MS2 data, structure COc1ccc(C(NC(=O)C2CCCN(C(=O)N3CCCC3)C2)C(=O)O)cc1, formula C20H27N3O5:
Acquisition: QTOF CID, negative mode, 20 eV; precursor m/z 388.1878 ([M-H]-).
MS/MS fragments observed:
110.0610 5 C6H8NO-
218.1189 46 C13H16NO2-
230.1186 7 C14H16NO2-
273.1247 12 C15H17N2O3-
329.1743 3
344.1979 100 C19H26N3O3-
